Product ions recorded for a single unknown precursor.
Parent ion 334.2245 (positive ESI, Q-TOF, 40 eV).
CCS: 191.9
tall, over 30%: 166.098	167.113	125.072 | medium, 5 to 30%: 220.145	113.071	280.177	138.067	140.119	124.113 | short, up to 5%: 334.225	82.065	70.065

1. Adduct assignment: [M+H]+
2. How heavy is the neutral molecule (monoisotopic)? 333.2165
3. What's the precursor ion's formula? C17H28N5O2+
4. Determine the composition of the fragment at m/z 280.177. C13H22N5O2+
5. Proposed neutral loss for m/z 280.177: C4H6
6. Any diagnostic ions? 70.065 = pyrrolinium (proline/pyrrolidine immonium)
7. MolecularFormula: C17H27N5O2
8. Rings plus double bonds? 7
9. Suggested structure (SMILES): CCn1nc(C)c(NC(=O)C(=O)NC2CCN(CC3CC3)C2)c1C
10. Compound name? N'-[1-(cyclopropylmethyl)pyrrolidin-3-yl]-N-(1-ethyl-3,5-dimethyl-1H-pyrazol-4-yl)ethanediamide
